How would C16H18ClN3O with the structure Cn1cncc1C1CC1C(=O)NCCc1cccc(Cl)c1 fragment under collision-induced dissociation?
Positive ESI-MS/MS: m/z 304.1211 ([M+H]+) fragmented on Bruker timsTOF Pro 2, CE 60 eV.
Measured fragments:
77.0394	26 = C6H5+
80.0502	58 = C5H6N+
94.0657	55 = C6H8N+
103.0549	30 = C8H7+
107.0610	95 = C6H7N2+
121.0766	100 = C7H9N2+
